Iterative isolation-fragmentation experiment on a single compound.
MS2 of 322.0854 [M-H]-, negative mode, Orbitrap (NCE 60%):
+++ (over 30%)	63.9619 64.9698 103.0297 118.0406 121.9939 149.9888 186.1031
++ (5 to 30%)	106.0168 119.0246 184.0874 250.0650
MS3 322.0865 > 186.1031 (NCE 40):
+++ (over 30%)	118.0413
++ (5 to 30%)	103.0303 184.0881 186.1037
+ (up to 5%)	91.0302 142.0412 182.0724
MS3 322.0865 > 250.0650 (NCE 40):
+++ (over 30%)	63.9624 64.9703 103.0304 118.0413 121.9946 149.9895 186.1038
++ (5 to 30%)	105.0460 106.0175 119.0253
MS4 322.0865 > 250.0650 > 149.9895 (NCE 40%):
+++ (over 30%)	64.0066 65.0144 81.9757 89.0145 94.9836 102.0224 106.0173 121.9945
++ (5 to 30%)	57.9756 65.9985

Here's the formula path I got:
C14H16N3O4S- -(C3H4O2)-> C11H12N3O2S- -(C5H10NO)-> C6H2N2OS-
Provide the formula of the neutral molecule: C14H17N3O4S
Deduced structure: C1CCC(N(CCC(=O)O)S(=O)(=O)c2cncc(C#N)c2)C1
